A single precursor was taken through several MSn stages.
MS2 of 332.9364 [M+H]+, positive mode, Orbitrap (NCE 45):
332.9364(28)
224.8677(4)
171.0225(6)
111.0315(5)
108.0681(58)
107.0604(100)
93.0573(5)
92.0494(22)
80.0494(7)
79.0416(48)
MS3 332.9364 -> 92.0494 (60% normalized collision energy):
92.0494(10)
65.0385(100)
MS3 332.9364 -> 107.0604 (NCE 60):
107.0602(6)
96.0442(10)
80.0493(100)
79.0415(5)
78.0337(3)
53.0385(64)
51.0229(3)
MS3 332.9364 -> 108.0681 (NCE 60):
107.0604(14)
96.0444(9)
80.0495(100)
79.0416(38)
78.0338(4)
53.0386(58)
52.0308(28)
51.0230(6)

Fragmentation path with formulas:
C10H10BrN2O2S2+ -(C4H4BrNO2S2)-> C6H6N+
C10H10BrN2O2S2+ -(C4H3BrO2S2)-> C6H7N2+
C10H10BrN2O2S2+ -(C4H2BrO2S2)-> C6H8N2+
Question: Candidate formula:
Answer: C10H9BrN2O2S2
Question: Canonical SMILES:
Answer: O=S(=O)(NCc1cccnc1)c1ccc(Br)s1
